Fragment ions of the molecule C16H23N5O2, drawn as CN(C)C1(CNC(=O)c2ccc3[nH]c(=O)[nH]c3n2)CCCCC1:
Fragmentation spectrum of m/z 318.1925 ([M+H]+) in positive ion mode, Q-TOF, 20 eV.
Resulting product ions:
+++ (above 30% of base peak): 179.0568 [C7H7N4O2+], 273.1348 [C14H17N4O2+], 318.1927 [C16H24N5O2+]. ++ (5-30%): 95.0858 [C7H11+], 162.0303 [C7H4N3O2+].
CCS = 179.8
